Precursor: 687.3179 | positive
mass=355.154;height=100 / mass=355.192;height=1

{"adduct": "[2M+Na]+", "neutral_mass": "332.1649", "formula": "C17H21FN4O2", "instrument": "Bruker timsTOF Pro 2", "collision_energy": "20 eV", "ccs": "258.0"}
